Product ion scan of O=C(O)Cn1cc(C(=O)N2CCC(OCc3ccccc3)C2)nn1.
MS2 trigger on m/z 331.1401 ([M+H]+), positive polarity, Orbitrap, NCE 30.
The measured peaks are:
**30-100%** 91.054
**5-30%** 82.028 / 128.034
**0-5%** 68.049 / 70.065 / 86.060 / 114.054
